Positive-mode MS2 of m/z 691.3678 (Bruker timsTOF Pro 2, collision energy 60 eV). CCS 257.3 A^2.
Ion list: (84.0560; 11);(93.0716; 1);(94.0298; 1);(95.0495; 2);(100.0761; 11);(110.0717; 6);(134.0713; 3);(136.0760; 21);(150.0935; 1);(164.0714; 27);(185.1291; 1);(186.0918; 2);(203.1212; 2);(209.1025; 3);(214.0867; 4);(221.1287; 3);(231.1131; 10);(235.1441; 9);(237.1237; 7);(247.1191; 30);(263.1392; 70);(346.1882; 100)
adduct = [2M+H]+
formula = C17H23N5O3
smiles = COC1CC(c2nncn2C)N(C(=O)c2noc3c2CCCCC3)C1
